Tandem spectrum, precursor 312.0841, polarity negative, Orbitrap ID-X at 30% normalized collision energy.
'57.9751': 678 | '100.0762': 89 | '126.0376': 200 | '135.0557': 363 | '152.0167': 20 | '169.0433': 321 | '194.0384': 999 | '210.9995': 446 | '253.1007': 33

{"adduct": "[M-H]-", "candidate_formulas": "C13H19N3O2S2 (-1.6 ppm), C10H17F2N3O4S (+1.9 ppm), C14H20NO3PS (+3.9 ppm); 27 CHNOPSFCl formulas within 5 ppm", "formula": "C13H19N3O2S2", "fragments": "210.9995 C8H7N2OS2-; 169.0433 C7H9N2OS-; 126.0376 C6H8NS-; 100.0762 C5H10NO-; 57.9751 CNS-", "groups": "amide; thiophene", "name": "4,5-dimethyl-2-{[(3-methylbutanoyl)carbamothioyl]amino}thiophene-3-carboxamide", "smiles": "Cc1sc(NC(=S)NC(=O)CC(C)C)c(C(N)=O)c1C"}
